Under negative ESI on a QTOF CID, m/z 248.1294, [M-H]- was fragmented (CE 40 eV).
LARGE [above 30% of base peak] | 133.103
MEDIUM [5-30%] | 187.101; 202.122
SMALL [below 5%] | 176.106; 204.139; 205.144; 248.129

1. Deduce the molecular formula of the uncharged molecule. C14H19NO3
2. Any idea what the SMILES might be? CC(NC(=O)c1ccc(C(C)(C)C)cc1)C(=O)O
3. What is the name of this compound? 2-[(4-tert-butylphenyl)formamido]propanoic acid
